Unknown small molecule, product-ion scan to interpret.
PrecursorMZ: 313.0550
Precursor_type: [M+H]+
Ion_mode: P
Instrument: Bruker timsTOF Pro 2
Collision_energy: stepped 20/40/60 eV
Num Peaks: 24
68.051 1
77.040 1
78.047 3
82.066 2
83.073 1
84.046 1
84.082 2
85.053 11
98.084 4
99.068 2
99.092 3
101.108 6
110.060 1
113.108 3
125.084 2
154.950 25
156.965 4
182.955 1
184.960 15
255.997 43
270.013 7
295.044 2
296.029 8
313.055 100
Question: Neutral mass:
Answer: 312.0473
Question: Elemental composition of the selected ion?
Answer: C13H18BrN2O2+
Question: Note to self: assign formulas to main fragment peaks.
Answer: 296.029 C13H15BrNO2+, 270.013 C11H13BrNO2+, 255.997 C10H11BrNO2+, 184.960 C7H6BrO+, 156.965 C6H6Br+, 154.950 C6H4Br+, 101.108 C5H13N2+, 85.053 C4H7NO+
Question: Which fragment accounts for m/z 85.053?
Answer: C4H7NO+
Question: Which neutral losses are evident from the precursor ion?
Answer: H3N (ammonia) to 296.029
Question: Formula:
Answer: C13H17BrN2O2
Question: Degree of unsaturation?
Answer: 6
Question: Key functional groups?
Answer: amide; secondary amine; benzene ring; piperazine; aryl bromide
Question: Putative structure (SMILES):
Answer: CC1CN(C(=O)COc2cccc(Br)c2)CCN1
